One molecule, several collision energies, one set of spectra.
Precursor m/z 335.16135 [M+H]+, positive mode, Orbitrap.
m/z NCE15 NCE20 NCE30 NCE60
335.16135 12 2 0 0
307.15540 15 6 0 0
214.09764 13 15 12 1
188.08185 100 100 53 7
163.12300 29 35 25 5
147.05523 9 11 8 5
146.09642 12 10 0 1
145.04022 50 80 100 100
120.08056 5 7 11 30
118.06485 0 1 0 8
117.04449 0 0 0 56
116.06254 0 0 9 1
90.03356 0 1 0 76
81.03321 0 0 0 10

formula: C18H18N6O
smiles: O=C(c1ccccc1-n1cnnn1)N1CCN(c2ccccc2)CC1
name: (4-phenylpiperazin-1-yl)-[2-(tetrazol-1-yl)phenyl]methanone
